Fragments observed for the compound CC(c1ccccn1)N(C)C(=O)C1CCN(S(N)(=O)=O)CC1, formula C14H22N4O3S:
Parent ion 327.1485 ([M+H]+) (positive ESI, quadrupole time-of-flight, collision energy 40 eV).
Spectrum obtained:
- dominant [30-100%]: 106.0658 [C7H8N+],163.0541,137.1078 [C8H13N2+]
- intermediate [5-30%]: 84.0816 [C5H10N+],82.0660 [C5H8N+],78.0347 [C5H4N+],112.0763 [C6H10NO+],109.0074
